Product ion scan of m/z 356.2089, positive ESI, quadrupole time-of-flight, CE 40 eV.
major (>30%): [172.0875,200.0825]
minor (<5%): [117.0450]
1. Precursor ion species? [M+H]+
2. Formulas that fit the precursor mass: C11H27ClFN9O (+1.4 ppm), C19H25N5O2 (+2.2 ppm), C13H30ClN5O4 (+8.4 ppm); 33 CHNOPSFCl formulas within 10 ppm
3. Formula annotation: C19H25N5O2
4. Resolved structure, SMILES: CCc1nc(-c2ccc(C(=O)N3CCN(C(=O)C(C)C)CC3)cc2)n[nH]1
